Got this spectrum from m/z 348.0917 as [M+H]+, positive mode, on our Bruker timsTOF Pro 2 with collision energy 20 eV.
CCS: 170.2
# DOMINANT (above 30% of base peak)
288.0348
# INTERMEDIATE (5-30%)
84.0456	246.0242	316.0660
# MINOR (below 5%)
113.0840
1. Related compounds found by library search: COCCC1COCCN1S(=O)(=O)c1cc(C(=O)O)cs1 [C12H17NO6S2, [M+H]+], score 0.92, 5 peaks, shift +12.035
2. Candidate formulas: C14H18FNO6S (+1.5 ppm), C11H23Cl2N3O3S (+2.0 ppm), C16H15FN3O3P (+2.6 ppm), C16H18N3O2PS (-3.8 ppm), C18H18FNOS2 (+8.8 ppm); 84 CHNOPSFCl formulas within 10 ppm
3. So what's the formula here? C14H18FNO6S
4. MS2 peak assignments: 316.0660 C13H15FNO5S+, 288.0348 C11H11FNO5S+, 246.0242 C9H9FNO4S+, 84.0456 C4H6NO+
5. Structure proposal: COCCC1COCCN1S(=O)(=O)c1ccc(C(=O)O)c(F)c1
